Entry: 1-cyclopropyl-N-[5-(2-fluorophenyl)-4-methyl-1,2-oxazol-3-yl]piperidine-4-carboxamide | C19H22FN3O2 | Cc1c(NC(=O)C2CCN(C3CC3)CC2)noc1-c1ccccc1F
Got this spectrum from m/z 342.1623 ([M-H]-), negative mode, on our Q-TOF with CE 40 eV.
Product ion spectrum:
164.0831/100.0
145.0533/76.6
144.0449/71.4 = C9H6NO-
314.1319/58.3 = C17H17FN3O2-
190.0549/53.4 = C10H7FN2O-
191.0631/34.6 = C10H8FN2O-
192.1162/8.4
170.0478/8.3 = C10H6N2O-
199.0497/6.9
116.0509/5.7
150.0676/4.9
267.1079/3.8
169.0762/3.7 = C11H9N2-
203.0281/3.4 = C10H4FN2O2-
342.1646/2.6 = C19H21FN3O2-
176.0518/2.5 = C10H7FNO-
CCS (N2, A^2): 192.0
